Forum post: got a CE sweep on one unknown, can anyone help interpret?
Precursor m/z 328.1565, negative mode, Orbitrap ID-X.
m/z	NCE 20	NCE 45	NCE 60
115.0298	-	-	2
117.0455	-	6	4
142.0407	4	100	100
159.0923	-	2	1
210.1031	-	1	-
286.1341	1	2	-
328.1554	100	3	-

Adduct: [M-H]-
Formula: C20H19N5
Smiles: Cc1cc(C)c(Nc2ccnc(Nc3ccc(C#N)cc3)n2)c(C)c1
Name: Dapivirine
